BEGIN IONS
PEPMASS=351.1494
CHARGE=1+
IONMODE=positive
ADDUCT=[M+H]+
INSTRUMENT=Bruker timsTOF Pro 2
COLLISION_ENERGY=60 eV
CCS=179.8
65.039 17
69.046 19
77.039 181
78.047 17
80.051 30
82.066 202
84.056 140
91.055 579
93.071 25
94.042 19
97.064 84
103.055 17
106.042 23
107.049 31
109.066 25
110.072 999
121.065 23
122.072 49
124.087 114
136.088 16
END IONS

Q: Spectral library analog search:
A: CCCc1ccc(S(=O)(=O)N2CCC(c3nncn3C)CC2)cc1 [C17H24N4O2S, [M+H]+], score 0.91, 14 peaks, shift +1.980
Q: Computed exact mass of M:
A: 350.1413
Q: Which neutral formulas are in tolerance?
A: C18H23ClF4 (-0.9 ppm), C16H22N4O3S (+2.5 ppm), C12H24ClN6O2P (+9.8 ppm); 71 CHNOPSFCl formulas within 10 ppm
Q: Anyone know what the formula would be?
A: C16H22N4O3S
Q: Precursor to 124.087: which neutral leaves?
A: C10H13NO3S
Q: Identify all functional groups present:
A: methoxy; sulfonamide; benzene ring; piperidine
Q: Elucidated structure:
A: COc1ccc(C)cc1S(=O)(=O)N1CCC(c2nncn2C)CC1
